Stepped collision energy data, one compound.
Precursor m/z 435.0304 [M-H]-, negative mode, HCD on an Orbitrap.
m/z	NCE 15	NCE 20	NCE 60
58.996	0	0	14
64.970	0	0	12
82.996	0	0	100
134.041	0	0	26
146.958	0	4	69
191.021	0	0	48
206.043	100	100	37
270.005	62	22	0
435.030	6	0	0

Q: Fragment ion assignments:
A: 146.958 C4H3O2S2-; 82.996 C4H3S-; 64.970 HO2S-
Q: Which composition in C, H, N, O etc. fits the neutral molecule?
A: C19H17FN2O3S3
Q: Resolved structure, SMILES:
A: Fc1ccc(N(C)S(=O)(=O)c2ccsc2C(=O)Nc2cccc(SC)c2)cc1
